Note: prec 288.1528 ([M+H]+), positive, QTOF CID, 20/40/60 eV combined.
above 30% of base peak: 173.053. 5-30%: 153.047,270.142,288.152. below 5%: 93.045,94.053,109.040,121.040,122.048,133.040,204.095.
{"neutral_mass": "287.1445", "formula": "C13H19F2N3O2", "neutral_losses": "H2O (water) to 270.142", "smiles": "Cc1nn(CC(F)F)cc1C(=O)N(C)C1CCCC1O"}
